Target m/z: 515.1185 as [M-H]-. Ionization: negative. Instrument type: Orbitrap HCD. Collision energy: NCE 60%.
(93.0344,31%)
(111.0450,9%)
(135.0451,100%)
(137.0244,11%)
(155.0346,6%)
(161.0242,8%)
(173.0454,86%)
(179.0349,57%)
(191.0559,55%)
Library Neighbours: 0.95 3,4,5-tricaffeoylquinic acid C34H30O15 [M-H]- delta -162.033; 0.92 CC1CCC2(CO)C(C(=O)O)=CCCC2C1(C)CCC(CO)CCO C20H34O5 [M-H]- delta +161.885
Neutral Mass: 516.1268
Candidate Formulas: C20H25ClN4O10 (-0.3 ppm), C15H29F4N4O5PS2 (+0.9 ppm), C25H24O12 (-1.9 ppm); 285 CHNOPSFCl formulas within 5 ppm
Formula: C25H24O12
Fragments: 191.0559 C7H11O6-; 179.0349 C9H7O4-; 173.0454 C7H9O5-; 161.0242 C9H5O3-; 137.0244 C7H5O3-; 135.0451 C8H7O2-; 111.0450 C6H7O2-; 93.0344 C6H5O-
Rdbe: 14
Groups: carboxylic acid, ester, phenol, alcohol, benzene ring
Smiles: O=C(C=Cc1ccc(O)c(O)c1)OC1CC(O)(C(=O)O)CC(O)C1OC(=O)C=Cc1ccc(O)c(O)c1
Reported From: Ipomoea batatas, Cynara cardunculus, Coffea canephora and others
